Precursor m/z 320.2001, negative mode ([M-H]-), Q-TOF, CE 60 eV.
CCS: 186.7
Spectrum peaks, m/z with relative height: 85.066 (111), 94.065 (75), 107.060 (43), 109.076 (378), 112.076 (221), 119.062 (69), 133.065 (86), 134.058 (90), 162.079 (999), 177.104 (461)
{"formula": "C17H27N3O3", "smiles": "Cc1nn(C)c(C)c1CC(C)C(=O)N(CC(C)C(=O)O)C1CC1"}
